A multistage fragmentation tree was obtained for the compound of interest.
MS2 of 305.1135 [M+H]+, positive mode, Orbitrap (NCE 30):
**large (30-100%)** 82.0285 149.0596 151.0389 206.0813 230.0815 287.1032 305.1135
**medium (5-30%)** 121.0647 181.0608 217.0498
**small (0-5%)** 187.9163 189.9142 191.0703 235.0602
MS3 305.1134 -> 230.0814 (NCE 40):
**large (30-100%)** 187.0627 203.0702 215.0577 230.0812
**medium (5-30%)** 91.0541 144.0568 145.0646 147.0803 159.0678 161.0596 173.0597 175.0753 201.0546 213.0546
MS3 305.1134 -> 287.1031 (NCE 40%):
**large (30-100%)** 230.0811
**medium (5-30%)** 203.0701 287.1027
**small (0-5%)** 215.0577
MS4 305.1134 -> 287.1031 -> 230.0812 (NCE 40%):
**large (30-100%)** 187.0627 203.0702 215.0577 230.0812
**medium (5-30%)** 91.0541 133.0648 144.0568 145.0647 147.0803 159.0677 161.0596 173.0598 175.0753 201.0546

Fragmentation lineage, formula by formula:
C15H17N2O5+ -(H2O)-> C15H15N2O4+ -(C2H3NO)-> C13H12NO3+
1. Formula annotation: C15H16N2O5
2. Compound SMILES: c1(C(C)=O)ccc(OC)cc1Oc1cc(=O)n(C)c(=O)n1C
3. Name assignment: 6-(2-acetyl-5-methoxyphenoxy)-1,3-dimethyl-2,4(1H,3H)-pyrimidinedione
